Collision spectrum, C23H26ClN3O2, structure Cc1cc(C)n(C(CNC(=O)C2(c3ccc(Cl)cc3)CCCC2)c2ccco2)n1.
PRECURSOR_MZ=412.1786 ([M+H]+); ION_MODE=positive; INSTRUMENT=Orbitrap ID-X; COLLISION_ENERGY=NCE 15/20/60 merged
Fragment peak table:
HIGH (>30%): m/z 125.0149, 179.0621, 316.1098
MID (5-30%): m/z 67.0539, 412.1782
LOW (<5%): m/z 97.0757, 110.0597
